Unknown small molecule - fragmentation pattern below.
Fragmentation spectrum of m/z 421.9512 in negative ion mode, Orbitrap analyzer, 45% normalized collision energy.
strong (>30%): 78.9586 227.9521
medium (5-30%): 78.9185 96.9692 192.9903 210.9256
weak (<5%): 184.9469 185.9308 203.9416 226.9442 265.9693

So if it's [M-H]-, the molecule itself is 421.9512 + 1.0073 = 422.9585 Da.
Allowing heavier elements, C10H11BrN5O7P fits at +1.3 ppm (RDBE 8).
Formulas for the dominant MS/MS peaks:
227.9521 C5H3BrN5O-, loss of C5H7O6P
210.9256 C5BrN4O-, loss of C5H10NO6P
192.9903 C5H6O6P-, loss of C5H4BrN5O
96.9692 H2O4P-, loss of C10H8BrN5O3; dihydrogen phosphate
78.9586 O3P-, loss of C10H10BrN5O4; metaphosphate
78.9185 Br-, loss of C10H10N5O7P; bromide
Assign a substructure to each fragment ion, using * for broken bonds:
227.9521 *n1c(Br)nc2c(=O)nc(N)[nH]c21
210.9256 *c1nc(=O)c2nc(Br)n(*)c2[nH]1
192.9903 *C1OC2COP(=O)(O)OC2C1O
96.9692 *OP(=O)(O)O*
Correct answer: Nc1nc(=O)c2nc(Br)n(C3OC4COP(=O)(O)OC4C3O)c2[nH]1 with formula C10H11BrN5O7P
